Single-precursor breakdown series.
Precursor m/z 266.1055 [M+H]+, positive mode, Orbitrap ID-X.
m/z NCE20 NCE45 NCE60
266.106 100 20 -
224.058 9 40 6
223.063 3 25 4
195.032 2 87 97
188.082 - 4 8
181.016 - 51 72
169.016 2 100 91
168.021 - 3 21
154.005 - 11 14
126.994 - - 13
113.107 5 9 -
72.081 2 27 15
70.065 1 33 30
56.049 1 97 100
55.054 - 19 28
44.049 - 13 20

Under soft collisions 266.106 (C13H17ClN3O+) leads; under hard collisions 56.049 (C3H6N+) leads.
Main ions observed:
224.058 C10H11ClN3O+, 223.063 C11H12ClN2O+, 195.032 C9H8ClN2O+, 181.016 C8H6ClN2O+, 169.016 C7H6ClN2O+, 154.005 C7H5ClNO+, 72.081 C4H10N+, 70.065 C4H8N+
Identify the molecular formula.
C13H16ClN3O
Output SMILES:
c1cc2oc(N3CCNC(C)CC3)nc2cc1Cl
